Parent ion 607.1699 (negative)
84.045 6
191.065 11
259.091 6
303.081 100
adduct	[2M-H]-
formula	C15H16N2O3S
fragments	303.081 C15H15N2O3S-; 191.065 C10H11N2S-; 84.045 C4H6NO-
smiles	O=C(O)C1CC1C(=O)NCCCc1nc2ccccc2s1
instrument	Bruker timsTOF Pro 2
collision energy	20/40/60 eV combined
ccs	232.1
